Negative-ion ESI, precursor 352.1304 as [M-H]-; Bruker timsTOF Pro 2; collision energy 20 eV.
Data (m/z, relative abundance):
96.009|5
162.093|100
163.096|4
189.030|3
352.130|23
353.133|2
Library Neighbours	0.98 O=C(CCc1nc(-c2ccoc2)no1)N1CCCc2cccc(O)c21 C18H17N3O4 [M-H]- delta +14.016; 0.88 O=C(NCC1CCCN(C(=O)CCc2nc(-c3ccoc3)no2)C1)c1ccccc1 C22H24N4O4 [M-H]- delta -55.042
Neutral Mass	353.1376
Formula	C19H19N3O4
Fragments	162.093 C10H12NO-
Smiles	CC1CCN(C(=O)CCc2nc(-c3ccco3)no2)c2c(O)cccc21
